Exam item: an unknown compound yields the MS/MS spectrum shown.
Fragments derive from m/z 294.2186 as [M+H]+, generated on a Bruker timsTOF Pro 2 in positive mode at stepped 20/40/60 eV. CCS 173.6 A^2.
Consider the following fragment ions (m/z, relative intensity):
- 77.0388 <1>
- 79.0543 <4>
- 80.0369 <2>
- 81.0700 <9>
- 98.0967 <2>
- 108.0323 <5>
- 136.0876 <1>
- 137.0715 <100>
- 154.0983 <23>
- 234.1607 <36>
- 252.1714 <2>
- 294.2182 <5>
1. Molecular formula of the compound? C16H27N3O2
2. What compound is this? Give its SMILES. CCCc1cc(C(=O)NC2CCC(OC(C)C)CC2)[nH]n1
3. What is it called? N-[4-(propan-2-yloxy)cyclohexyl]-3-propyl-1H-pyrazole-5-carboxamide
